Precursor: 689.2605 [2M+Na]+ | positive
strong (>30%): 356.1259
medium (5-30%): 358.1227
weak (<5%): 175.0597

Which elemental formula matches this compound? C16H20ClN5O
Which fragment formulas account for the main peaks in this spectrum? 175.0597 C6H8N4NaO+
Double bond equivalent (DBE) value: 9
Translate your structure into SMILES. CCn1cc(CNC(=O)N2CCCC2c2ccccc2Cl)nn1
MS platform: Bruker timsTOF Pro 2
Collision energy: 20/40/60 eV combined
Collision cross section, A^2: 257.5
